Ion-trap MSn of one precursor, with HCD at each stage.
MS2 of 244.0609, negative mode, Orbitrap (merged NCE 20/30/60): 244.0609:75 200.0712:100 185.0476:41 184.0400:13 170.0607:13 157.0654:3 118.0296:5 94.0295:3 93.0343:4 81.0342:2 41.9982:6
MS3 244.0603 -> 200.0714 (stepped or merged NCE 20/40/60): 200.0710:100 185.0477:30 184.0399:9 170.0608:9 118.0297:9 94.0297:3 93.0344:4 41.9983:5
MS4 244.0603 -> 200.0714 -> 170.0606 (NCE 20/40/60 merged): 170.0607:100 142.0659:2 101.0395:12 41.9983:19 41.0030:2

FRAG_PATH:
C13H10NO4- -(CO2)-> C12H10NO2- -(CH2O)-> C11H8NO-
The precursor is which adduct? [M-H]-
Provide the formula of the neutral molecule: C13H11NO4
Write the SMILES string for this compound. c1ccc(OC)c(-c2ccc(C(=O)O)c(=O)[nH]2)c1
